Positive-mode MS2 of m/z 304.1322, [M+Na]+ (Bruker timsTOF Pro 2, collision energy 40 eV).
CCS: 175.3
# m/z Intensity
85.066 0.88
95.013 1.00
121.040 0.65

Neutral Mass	281.1427
Formula	C15H20FNO3
Precursor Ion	C15H20FNNaO3+
Smiles	CC(Oc1cccc(F)c1)C(=O)NC(C)C1CCOC1
Name	2-(3-fluorophenoxy)-N-[1-(oxolan-3-yl)ethyl]propanamide
